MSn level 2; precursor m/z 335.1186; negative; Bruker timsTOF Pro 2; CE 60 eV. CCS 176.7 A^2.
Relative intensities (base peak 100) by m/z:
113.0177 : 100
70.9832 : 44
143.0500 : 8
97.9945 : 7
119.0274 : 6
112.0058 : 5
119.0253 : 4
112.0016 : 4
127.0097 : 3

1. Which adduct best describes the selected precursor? [M-H]-
2. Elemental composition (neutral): C15H20N4O3S
3. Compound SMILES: n1c(C(=O)O)csc1CNC(=O)C(C)Cc1c(C)nn(C)c1C
